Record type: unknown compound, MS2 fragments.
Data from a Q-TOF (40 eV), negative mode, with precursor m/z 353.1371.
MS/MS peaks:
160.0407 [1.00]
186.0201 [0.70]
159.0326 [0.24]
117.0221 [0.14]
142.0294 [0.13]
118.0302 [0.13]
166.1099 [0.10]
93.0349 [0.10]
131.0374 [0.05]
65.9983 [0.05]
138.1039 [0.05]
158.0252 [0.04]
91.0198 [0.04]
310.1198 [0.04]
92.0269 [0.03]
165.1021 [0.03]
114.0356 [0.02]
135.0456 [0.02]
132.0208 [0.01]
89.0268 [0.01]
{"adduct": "[M-H]-", "formula": "C17H18N6O3", "name": "3-(3-{4-[(1H-1,2,3,4-tetrazol-5-yl)methyl]piperidine-1-carbonyl}-1,2-oxazol-5-yl)phenol", "smiles": "O=C(c1cc(-c2cccc(O)c2)on1)N1CCC(Cc2nnn[nH]2)CC1"}
